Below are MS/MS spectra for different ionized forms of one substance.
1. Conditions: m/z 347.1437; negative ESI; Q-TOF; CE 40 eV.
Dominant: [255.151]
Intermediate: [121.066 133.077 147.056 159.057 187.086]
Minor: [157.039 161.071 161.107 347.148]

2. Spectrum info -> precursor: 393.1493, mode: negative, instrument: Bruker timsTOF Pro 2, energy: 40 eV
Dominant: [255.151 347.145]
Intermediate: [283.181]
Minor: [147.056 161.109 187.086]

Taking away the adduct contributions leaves 348.1510 from 347.1437 as [M-H]-; 348.1511 from 393.1493 as [M+HCOO]-.
{"formula": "C18H24N2O3S", "fragments": "from the [M-H]- precursor, 255.151 C16H19N2O-; 187.086 C11H11N2O-; 159.057 C9H7N2O-; 133.077 C8H9N2-; 121.066 C8H9O-", "smiles": "Cc1ccc(NC(=O)CC2=CCCCC2)cc1N1CCCS1(=O)=O"}
